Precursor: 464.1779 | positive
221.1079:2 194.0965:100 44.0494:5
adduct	[M+H]+
candidate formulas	C26H23F2N3O3 (-0.3 ppm), C18H25ClF3N7O2 (-0.9 ppm), C29H22FN3O2 (+2.2 ppm), C32H21N3O (+4.7 ppm); 115 CHNOPSFCl formulas within 5 ppm
formula	C26H23F2N3O3
class	Carboxylic acids and derivatives / Amino acids, peptides, and analogues
smiles	CC(NC(=O)Cc1cc(F)cc(F)c1)C(=O)NC1C(=O)N(C)c2ccccc2-c2ccccc21
instrument	Orbitrap ID-X
collision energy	NCE 60%
